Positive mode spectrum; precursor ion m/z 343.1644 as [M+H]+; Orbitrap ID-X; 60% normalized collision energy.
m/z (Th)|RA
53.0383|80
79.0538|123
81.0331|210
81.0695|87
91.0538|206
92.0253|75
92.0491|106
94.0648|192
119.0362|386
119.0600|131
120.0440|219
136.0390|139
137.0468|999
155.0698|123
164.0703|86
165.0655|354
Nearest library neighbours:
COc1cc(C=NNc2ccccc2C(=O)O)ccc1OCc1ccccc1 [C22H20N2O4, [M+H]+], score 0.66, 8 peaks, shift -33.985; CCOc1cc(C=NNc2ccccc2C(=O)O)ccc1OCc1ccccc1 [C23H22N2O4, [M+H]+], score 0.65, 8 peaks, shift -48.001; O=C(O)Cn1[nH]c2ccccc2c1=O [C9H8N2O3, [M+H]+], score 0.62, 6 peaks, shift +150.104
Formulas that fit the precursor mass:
C13H31N2O2PS2 (+1.9 ppm), C19H22N2O4 (-2.4 ppm), C11H24ClFN6O3 (-3.3 ppm), C13H27ClN2O6 (+4.0 ppm), C17H21F3N2O2 (+4.7 ppm); 26 CHNOPSFCl formulas within 5 ppm
Empirical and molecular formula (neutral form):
C19H22N2O4
Precursor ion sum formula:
C19H23N2O4+
Structure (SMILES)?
CCOc1cc(C=NNc2ccccc2C(=O)O)ccc1OC(C)C
